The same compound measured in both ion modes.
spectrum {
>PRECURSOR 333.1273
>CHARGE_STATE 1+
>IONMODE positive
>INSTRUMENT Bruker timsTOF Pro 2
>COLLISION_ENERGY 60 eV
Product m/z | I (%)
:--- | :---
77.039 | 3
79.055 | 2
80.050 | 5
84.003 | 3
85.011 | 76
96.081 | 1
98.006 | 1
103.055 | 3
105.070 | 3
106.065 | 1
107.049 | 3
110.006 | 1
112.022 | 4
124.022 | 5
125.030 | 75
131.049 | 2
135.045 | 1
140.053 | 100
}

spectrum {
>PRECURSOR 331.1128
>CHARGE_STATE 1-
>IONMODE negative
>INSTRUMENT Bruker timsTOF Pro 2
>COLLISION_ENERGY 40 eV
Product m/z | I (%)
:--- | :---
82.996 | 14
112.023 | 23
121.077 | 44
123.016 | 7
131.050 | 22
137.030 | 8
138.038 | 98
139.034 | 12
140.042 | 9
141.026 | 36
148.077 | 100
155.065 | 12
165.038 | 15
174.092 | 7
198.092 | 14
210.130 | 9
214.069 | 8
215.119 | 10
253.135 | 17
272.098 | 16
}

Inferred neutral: 332.1200 from 333.1273 as [M+H]+, 332.1201 from 331.1128 as [M-H]-
Formula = C17H20N2O3S
Fragments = from the [M+H]+ precursor, 140.053 C7H10NS+; 125.030 C6H7NS+; 124.022 C6H6NS+; 112.022 C5H6NS+; 80.050 C5H6N+
Smiles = CCc1nc(C(C)NC(=O)CCc2ccc(C(=O)O)cc2)cs1
